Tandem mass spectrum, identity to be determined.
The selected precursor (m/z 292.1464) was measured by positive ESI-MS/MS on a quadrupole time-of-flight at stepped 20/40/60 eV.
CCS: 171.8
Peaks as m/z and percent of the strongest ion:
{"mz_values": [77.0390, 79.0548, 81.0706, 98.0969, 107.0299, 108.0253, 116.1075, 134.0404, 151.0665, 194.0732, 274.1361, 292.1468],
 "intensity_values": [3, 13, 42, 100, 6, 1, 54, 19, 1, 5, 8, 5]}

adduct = [M+H]+
neutral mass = 291.1383
precursor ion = C15H19FN3O2+
fragments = 116.1075 C6H14NO+; 98.0969 C6H12N+; 81.0706 C6H9+
diagnostic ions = 77.0390 = phenyl
formula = C15H18FN3O2
rdbe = 8
groups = alcohol, nitrile, urea, benzene ring, aryl fluoride
name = 1-[(5-cyano-2-fluorophenyl)methyl]-3-(2-hydroxycyclohexyl)urea
smiles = N#Cc1ccc(F)c(CNC(=O)NC2CCCCC2O)c1
